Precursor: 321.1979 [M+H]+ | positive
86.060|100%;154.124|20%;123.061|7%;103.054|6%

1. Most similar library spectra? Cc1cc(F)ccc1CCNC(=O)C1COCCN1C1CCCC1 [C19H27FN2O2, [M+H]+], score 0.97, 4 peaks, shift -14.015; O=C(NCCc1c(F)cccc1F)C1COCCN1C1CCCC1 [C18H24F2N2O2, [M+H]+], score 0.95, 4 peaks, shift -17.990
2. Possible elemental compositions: C18H25FN2O2 (+1.9 ppm), C18H28N2OS (-5.0 ppm), C16H24F4N2 (+9.6 ppm); 18 CHNOPSFCl formulas within 10 ppm
3. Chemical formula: C18H25FN2O2
4. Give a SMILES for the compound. O=C(NCCc1cccc(F)c1)C1COCCN1C1CCCC1
5. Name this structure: 4-cyclopentyl-N-[2-(3-fluorophenyl)ethyl]morpholine-3-carboxamide
6. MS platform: Bruker timsTOF Pro 2
7. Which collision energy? 60 eV
8. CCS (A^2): 173.5
